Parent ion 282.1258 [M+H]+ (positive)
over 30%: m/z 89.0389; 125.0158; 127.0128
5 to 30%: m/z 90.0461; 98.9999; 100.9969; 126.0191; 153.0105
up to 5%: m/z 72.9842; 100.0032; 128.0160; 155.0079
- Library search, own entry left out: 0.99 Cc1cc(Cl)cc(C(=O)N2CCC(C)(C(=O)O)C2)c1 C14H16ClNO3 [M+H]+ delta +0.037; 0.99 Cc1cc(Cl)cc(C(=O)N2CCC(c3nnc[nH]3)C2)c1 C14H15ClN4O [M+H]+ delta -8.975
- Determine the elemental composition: C15H20ClNO2
- Annotated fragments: 153.0105 C8H6ClO+, 125.0158 C7H6Cl+, 89.0389 C7H5+
- Proposed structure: Cc1cc(Cl)cc(C(=O)N2CCCC2C(C)(C)O)c1
- Instrument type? Bruker timsTOF Pro 2
- Energy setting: 60 eV
- Collision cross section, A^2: 166.3
